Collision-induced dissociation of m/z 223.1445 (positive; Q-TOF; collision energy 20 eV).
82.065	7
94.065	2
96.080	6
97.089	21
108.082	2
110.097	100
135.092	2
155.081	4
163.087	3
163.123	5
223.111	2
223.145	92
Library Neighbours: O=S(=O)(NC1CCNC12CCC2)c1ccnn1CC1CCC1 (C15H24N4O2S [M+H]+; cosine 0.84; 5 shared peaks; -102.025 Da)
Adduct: [M+H-CH3OH]+
Candidate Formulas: C13H22N2O3 (+1.6 ppm), C11H24F2N2S (+2.4 ppm), C13H25ClF2 (+8.5 ppm), C13H22F4 (-9.1 ppm); 8 CHNOPSFCl formulas within 10 ppm
Formula: C13H22N2O3
Rdbe: 4
Smiles: COCc1cc(CN2CCCC(C)(OC)C2)no1
